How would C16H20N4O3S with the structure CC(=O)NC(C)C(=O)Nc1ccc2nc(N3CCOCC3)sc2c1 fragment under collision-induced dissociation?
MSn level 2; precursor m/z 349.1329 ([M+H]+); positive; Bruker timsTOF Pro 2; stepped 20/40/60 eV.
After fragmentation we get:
dominant: m/z 236.0858 [C11H14N3OS+]; 349.1336 [C16H21N4O3S+]
intermediate: m/z 262.1016 [C13H16N3OS+]; 192.0595 [C9H10N3S+]; 218.0750 [C11H12N3S+]; 278.0962 [C13H16N3O2S+]; 191.0551; 234.0701 [C11H12N3OS+]
CCS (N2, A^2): 189.2
